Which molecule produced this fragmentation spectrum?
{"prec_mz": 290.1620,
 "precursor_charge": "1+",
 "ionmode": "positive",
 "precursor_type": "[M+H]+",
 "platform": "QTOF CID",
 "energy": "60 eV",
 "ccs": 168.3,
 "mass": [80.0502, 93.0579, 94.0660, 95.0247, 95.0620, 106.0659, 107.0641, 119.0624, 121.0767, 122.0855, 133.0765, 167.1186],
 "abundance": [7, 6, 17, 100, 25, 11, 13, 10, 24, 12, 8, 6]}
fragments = 121.0767 C7H9N2+, 95.0620 C5H7N2+, 95.0247 C4H3N2O+
formula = C14H19N5O2
rdbe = 8
groups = amide; pyrazole
smiles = n1ccc(C2OCCCC2CNC(=O)c2cn[nH]c2)n1C
name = N-{[(2R,3S)-2-(1-methyl-1H-pyrazol-5-yl)oxan-3-yl]methyl}-1H-pyrazole-4-carboxamide
